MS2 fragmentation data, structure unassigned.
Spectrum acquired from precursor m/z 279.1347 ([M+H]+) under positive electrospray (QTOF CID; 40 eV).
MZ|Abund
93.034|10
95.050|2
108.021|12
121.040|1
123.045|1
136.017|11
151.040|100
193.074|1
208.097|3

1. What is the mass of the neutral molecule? 278.1267
2. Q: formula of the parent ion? C14H19N2O4+
3. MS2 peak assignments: 151.040 C8H7O3+, 108.021 C6H4O2+, 93.034 C6H5O+
4. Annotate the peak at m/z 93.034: C6H5O+
5. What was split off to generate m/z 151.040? C6H12N2O
6. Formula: C14H18N2O4
7. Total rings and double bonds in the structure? 7
8. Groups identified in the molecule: amide; lactam; phenol; methoxy; benzene ring
9. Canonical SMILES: Oc1ccc(OC)c(C(=O)N2CCCNC(=O)C2C)c1
